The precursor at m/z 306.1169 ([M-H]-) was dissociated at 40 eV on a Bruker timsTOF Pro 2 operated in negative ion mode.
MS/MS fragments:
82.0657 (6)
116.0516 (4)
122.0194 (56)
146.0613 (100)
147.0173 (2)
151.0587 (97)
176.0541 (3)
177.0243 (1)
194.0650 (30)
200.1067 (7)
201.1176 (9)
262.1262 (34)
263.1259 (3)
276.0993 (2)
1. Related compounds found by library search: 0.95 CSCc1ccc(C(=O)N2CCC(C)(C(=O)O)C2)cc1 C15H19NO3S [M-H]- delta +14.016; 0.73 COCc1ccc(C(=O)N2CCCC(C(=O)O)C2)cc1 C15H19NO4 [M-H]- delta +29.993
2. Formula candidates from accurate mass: C16H21NO3S (-0.1 ppm), C13H22FNO4S (-3.8 ppm), C14H20F3NOS (+7.8 ppm), C11H19ClFN5O2 (+9.9 ppm); 31 CHNOPSFCl formulas within 10 ppm
3. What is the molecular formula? C16H21NO3S
4. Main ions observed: 262.1262 C15H20NOS-, 194.0650 C10H12NOS-, 151.0587 C9H11S-, 146.0613 C9H8NO-, 122.0194 C7H6S-
5. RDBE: 7
6. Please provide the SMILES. C1CN(C(=O)c2ccc(CSCC)cc2)CC1(C)C(=O)O
